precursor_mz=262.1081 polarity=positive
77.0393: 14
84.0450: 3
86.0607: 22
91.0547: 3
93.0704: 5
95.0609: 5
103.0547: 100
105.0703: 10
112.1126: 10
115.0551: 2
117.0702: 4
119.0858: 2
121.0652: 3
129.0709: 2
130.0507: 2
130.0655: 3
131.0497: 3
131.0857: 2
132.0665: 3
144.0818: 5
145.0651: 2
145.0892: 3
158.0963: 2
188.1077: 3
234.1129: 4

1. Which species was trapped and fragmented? [M+H]+
2. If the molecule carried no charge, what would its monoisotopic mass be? 261.1001
3. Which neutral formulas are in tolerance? C14H15NO4 (+2.7 ppm), C8H17F2NO6 (-6.0 ppm), C8H16N5O3P (+6.7 ppm); 18 CHNOPSFCl formulas within 10 ppm
4. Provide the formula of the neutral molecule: C14H15NO4
5. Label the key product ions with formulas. 103.0547 C8H7+, 86.0607 C4H8NO+, 77.0393 C6H5+
6. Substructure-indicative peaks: 77.0393 = phenyl
7. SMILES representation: O=C(C1Cc2ccccc21)N1CCOCC1C(=O)O
8. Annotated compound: 4-{bicyclo[4.2.0]octa-1,3,5-triene-7-carbonyl}morpholine-3-carboxylic acid
9. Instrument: Bruker timsTOF Pro 2
10. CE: 40 eV
11. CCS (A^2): 156.6
